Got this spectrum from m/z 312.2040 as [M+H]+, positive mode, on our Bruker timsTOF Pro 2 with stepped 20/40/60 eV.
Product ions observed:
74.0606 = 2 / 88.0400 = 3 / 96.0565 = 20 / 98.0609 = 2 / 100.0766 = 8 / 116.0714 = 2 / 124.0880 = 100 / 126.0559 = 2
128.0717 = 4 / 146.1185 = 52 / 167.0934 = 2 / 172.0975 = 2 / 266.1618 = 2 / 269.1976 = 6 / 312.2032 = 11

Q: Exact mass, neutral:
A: 311.1957
Q: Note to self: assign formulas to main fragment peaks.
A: 146.1185 C7H16NO2+; 128.0717 C6H10NO2+; 124.0880 C6H10N3+; 100.0766 C5H10NO+; 96.0565 C4H6N3+; 88.0400 C3H6NO2+
Q: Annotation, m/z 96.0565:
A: C4H6N3+
Q: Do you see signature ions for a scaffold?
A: 100.0766 = methylene-morpholinium
Q: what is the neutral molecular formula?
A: C14H25N5O3
Q: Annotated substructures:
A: urea, morpholine
Q: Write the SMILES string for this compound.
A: CCOCC1CN(C(=O)NCc2nn(CC)nc2C)CCO1
